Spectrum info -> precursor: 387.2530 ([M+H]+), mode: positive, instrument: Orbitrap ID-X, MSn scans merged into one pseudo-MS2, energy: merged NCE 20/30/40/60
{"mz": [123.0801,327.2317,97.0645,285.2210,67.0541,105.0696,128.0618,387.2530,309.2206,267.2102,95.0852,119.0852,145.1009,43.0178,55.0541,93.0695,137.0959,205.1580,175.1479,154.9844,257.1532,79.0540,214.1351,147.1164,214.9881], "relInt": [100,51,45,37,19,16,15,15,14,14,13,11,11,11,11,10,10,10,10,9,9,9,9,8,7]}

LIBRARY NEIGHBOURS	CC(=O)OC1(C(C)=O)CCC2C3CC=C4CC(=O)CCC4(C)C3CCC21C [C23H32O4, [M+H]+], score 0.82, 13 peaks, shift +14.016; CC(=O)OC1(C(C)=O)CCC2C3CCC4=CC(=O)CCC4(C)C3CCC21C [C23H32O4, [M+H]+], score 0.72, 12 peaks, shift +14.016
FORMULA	C24H34O4
NEUTRAL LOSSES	C2H4O2 (acetic acid) to 327.2317
RDBE	8
SMILES	CC(=O)OC1(C(C)=O)CCC2C3CC(C)C4=CC(=O)CCC4(C)C3CCC21C
NAME	Medroxyprogesterone Acetate,(S)
